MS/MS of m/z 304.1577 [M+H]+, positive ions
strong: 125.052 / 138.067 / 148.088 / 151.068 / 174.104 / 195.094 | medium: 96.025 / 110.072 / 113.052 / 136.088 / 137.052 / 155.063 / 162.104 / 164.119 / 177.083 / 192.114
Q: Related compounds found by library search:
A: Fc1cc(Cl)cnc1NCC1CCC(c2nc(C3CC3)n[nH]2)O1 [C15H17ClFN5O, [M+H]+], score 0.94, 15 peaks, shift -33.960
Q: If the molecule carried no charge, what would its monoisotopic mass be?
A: 303.1495
Q: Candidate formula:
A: C15H18FN5O
Q: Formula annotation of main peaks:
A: 195.094 C10H12FN2O+; 192.114 C10H14N3O+; 177.083 C10H10FN2+; 155.063 C7H8FN2O+; 151.068 C8H8FN2+; 138.067 C6H8N3O+; 125.052 C6H6FN2+; 113.052 C5H6FN2+
Q: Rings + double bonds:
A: 9
Q: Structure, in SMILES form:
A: Fc1cccnc1NCC1CCC(c2nc(C3CC3)n[nH]2)O1
Q: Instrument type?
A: Bruker timsTOF Pro 2
Q: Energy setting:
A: 40 eV
Q: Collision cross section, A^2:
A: 166.5
